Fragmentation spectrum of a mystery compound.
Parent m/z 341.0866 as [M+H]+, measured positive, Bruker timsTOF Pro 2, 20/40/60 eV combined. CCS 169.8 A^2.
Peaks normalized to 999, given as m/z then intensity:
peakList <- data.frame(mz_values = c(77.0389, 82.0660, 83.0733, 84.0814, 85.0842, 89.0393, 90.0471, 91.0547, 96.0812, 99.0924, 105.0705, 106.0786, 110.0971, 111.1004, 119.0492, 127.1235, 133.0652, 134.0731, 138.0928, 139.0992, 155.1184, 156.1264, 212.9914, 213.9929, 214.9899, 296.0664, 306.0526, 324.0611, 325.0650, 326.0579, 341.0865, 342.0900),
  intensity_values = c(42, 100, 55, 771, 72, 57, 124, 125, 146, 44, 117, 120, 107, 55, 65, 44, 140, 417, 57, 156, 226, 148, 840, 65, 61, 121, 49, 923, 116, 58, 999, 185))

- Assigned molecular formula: C15H21BrN2O2
- Which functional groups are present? amide; primary amine; benzene ring; piperidine; aryl bromide
- Structural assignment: Cc1ccc(OC(C)C(=O)N2CCCC(N)C2)c(Br)c1
